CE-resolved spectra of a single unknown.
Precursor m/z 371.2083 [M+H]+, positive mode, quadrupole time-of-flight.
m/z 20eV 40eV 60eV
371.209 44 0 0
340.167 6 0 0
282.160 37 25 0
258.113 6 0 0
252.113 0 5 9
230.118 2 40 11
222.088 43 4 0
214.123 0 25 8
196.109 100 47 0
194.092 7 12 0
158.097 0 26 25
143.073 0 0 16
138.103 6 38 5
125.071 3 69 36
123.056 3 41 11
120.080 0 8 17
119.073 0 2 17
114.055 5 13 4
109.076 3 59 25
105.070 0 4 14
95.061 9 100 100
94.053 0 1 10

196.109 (C9H14N3O2+) rules the low-energy spectrum, and 95.061 (C5H7N2+) rules the high-energy one.
Q: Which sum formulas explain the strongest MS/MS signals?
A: 282.160 C17H20N3O+; 230.118 C14H16NO2+; 222.088 C10H12N3O3+; 214.123 C14H16NO+; 196.109 C9H14N3O2+; 194.092 C9H12N3O2+; 158.097 C11H12N+; 143.073 C10H9N+
Q: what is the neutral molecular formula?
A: C20H26N4O3
Q: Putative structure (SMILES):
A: c1c(C2C(C(=O)Nc3cc(CC)ccc3CC)OCC(=O)N2C)cnn1C
Q: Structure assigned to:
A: rac-(2R,3S)-N-(2,5-diethylphenyl)-4-methyl-3-(1-methyl-1H-pyrazol-4-yl)-5-oxomorpholine-2-carboxamide
